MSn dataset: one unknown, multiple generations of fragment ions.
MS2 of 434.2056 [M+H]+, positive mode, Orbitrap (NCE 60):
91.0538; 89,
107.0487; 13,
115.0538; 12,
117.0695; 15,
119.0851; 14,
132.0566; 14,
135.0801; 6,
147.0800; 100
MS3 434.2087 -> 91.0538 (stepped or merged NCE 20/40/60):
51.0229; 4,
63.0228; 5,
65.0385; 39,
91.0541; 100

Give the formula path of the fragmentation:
C25H28N3O4+ -(C18H21N3O4)-> C7H7+
Molecular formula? C25H27N3O4. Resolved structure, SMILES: COc1ccc(C2(C(=O)N3CCCC(c4noc(-c5cccc(OC)c5)n4)C3)CC2)cc1. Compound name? 3-[5-(3-METHOXYPHENYL)-1,2,4-OXADIAZOL-3-YL]-1-[1-(4-METHOXYPHENYL)CYCLOPROPANECARBONYL]PIPERIDINE.
